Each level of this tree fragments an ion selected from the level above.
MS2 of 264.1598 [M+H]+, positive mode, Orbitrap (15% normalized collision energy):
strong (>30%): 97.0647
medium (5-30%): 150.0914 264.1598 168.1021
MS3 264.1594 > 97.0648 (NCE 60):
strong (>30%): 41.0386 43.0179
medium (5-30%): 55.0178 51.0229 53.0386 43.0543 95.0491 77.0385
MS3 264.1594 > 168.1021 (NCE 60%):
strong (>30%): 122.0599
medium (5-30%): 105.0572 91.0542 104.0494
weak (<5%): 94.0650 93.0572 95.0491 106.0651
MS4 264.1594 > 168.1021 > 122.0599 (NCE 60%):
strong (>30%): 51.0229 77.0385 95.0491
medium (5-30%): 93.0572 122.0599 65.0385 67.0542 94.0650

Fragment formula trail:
C15H22NO3+ -(C9H13NO2)-> C6H9O+
C15H22NO3+ -(C6H8O)-> C9H14NO2+ -(C2H6O)-> C7H8NO+
Q: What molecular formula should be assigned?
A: C15H21NO3
Q: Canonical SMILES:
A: COc1cc(CCO)ccc1NC(=O)C1CC1(C)C
